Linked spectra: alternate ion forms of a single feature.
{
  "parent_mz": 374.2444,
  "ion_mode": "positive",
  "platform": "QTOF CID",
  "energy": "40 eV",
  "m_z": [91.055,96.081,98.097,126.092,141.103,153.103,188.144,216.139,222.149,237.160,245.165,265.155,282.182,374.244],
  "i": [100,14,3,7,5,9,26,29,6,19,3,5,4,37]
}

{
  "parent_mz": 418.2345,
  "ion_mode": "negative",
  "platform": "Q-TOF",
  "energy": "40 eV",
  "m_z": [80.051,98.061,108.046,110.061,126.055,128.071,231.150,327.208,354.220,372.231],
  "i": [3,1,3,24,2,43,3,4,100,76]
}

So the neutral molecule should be 373.2371 from 374.2444 as [M+H]+; 373.2363 from 418.2345 as [M+HCOO]-.
Q: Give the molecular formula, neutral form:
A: C21H31N3O3
Q: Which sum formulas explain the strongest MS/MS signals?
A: from the [M+HCOO]- precursor, 372.231 C21H30N3O3-; 354.220 C21H28N3O2-; 327.208 C20H27N2O2-; 128.071 C6H10NO2-; 110.061 C6H8NO-
Q: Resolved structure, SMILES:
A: CC1(C(=O)NCC2(C(N)=O)CCOCC2)CCN(Cc2ccccc2)CC1
